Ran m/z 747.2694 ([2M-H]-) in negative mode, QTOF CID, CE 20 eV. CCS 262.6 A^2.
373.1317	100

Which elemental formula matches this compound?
C21H18N4O3
